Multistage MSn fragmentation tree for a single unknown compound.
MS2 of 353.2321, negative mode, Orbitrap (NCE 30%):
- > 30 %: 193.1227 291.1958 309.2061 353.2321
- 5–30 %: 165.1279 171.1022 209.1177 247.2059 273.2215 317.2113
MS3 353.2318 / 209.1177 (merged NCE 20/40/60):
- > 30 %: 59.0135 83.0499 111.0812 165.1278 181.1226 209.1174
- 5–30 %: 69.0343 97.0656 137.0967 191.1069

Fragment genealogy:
C20H33O5-, minus C8H16O2 gives C12H17O3-
adduct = [M-H]-
formula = C20H34O5
smiles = CCCCCC(O)C=CC1C(O)CC(O)C1CC=CCCCC(=O)O
name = (Z)-7-[(1R,3R,5S)-3,5-dihydroxy-2-[(E,3S)-3-hydroxyoct-1-enyl]cyclopentyl]hept-5-enoic acid
reported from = Larix sibirica, Homo sapiens, Allium sativum and others
